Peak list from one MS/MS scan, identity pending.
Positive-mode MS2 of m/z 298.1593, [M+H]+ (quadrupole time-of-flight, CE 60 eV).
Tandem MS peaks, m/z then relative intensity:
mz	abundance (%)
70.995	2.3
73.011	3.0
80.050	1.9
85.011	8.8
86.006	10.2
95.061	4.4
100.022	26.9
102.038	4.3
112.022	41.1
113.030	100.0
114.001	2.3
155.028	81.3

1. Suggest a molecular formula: C14H23N3O2S
2. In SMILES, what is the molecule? Cc1ncsc1CNC(=O)NC1CC(C)(C)OC1(C)C
